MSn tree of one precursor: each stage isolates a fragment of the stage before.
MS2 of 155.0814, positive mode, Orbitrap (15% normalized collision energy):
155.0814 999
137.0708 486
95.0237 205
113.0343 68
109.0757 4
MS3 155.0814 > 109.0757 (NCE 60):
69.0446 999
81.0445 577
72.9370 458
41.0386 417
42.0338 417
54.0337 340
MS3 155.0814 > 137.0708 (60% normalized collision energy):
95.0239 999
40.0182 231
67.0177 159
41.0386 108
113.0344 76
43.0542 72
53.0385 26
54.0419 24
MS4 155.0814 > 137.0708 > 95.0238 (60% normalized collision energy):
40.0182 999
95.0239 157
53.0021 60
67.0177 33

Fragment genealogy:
C7H11N2O2+ -(CH2O2)-> C6H9N2+
C7H11N2O2+ -(H2O)-> C7H9N2O+ -(C3H6)-> C4H3N2O+
Adduct	[M+H]+
Formula	C7H10N2O2
Smiles	CC(C)n1ccc(C(=O)O)n1
